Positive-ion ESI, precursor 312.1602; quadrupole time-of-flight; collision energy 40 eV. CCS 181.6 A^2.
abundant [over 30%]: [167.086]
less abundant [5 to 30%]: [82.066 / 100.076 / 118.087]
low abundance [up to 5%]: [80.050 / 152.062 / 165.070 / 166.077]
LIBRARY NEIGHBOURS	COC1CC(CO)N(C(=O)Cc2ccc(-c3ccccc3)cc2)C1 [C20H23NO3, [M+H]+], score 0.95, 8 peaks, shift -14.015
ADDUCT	[M+H]+
FORMULA	C19H21NO3
PRECURSOR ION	C19H22NO3+
SMILES	c1(-c2ccc(CC(=O)N3CC(O)CC3CO)cc2)ccccc1
